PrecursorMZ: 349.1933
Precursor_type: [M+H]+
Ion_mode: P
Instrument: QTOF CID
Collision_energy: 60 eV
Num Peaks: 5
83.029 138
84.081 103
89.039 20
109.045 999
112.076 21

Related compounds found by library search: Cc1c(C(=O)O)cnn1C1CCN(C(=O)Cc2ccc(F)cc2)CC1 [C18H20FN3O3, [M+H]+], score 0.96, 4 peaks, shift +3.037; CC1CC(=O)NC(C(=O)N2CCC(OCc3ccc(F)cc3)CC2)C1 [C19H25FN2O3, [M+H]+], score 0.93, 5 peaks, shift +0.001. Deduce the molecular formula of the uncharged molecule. C19H25FN2O3. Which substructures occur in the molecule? amide; lactam; benzene ring; piperidine; aryl fluoride. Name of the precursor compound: 5-[(3S)-3-[(2-fluorophenyl)methoxy]piperidine-1-carbonyl]-5-methylpiperidin-2-one. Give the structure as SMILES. CC1(C(=O)N2CCCC(OCc3ccccc3F)C2)CCC(=O)NC1.
